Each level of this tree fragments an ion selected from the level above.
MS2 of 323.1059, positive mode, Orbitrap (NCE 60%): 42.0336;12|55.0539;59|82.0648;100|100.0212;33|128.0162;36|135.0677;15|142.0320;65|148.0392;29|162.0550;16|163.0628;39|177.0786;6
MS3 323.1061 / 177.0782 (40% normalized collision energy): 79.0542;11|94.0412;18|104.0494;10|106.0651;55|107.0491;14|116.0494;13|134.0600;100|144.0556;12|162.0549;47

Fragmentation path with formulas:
C15H19N2O4S+, minus C5H8NO2S gives C10H11NO2+
- Which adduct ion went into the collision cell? [M+H]+
- MolecularFormula: C15H18N2O4S
- Give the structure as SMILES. COc1ccc(NC(=O)CSc2nc(C)c(C)o2)cc1OC
- Title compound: N-(3,4-dimethoxyphenyl)-2-[(4,5-dimethyl-1,3-oxazol-2-yl)sulfanyl]acetamide
